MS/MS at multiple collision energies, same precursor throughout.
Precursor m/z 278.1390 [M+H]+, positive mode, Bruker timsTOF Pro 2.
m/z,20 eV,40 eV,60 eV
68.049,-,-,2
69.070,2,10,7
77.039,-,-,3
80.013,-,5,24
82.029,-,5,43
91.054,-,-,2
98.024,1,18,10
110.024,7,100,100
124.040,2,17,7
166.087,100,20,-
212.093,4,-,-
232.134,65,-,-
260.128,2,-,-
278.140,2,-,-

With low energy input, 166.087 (C9H12NO2+) is the prominent product ion; with high energy input, 110.024 (C5H4NO2+) is.
1. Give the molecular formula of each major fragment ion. 232.134 C14H18NO2+; 166.087 C9H12NO2+; 124.040 C6H6NO2+; 110.024 C5H4NO2+; 98.024 C4H4NO2+; 80.013 C4H2NO+
2. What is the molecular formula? C15H19NO4
3. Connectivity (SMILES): CC(C)CC(C(=O)O)N1C(=O)C2C3C=CC(C3)C2C1=O
4. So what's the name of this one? 2-{3,5-dioxo-4-azatricyclo[5.2.1.0,2,6]dec-8-en-4-yl}-4-methylpentanoic acid
